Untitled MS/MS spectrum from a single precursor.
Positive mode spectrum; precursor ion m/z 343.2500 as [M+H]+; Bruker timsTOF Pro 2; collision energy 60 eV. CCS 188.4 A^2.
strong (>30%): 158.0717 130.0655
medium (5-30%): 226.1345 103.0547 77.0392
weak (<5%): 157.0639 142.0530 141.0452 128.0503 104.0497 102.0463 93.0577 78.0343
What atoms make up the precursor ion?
C20H31N4O+
Which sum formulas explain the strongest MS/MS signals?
226.1345 C14H16N3+; 158.0717 C9H8N3+; 130.0655 C9H8N+
Suggest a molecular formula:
C20H30N4O
Elucidated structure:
CC(C)C(C)(O)CNCc1cn(C2CCCC2)nc1-c1ccccn1
